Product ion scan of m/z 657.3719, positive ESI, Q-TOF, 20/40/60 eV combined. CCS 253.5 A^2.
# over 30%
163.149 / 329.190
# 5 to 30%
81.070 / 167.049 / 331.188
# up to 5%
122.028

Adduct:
[2M+H]+
Monoisotopic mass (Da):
328.1821
Which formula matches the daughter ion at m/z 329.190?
C16H29N2O3S+
Based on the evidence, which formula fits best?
C16H28N2O3S
RDBE:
4
Key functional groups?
amide; sulfonamide
Write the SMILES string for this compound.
CC(NS(C)(=O)=O)C(=O)NC(C)C12CC3CC(CC(C3)C1)C2
